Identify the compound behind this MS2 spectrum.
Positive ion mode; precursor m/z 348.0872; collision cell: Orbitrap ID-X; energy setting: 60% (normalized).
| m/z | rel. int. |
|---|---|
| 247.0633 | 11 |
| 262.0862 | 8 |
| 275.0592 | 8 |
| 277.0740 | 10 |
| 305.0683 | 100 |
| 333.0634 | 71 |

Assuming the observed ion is [M+H]+, M is 348.0872 - 1.0073 = 347.0799 Da.
Only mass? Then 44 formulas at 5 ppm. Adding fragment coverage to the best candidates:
C13H13N7O3S -0.4 ppm, 100%
C20H13NO5 +1.6 ppm, 100%
C12H14F5NO5 +2.0 ppm, 100%
Coverage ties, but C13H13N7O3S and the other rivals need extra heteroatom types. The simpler C20H13NO5 is right (+1.6 ppm; RDBE 15).
Annotated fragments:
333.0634 C19H11NO5+, loss of a methyl radical (CH3)
305.0683 C18H11NO4+, loss of C2H3O
277.0740 C17H11NO3+, loss of C3H3O2
275.0592 C17H9NO3+, loss of C3H5O2
262.0862 C17H12NO2+, loss of C3H2O3
The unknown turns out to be Hydroxysanguinarine; its formula is C20H13NO5 and its SMILES is O1COc2cc3ccc4c5ccc6c(c5c(=O)n(C)c4c3cc21)OCO6.
Biosynthesis-based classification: Alkaloids > Tyrosine alkaloids
Organism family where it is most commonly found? Papaveraceae
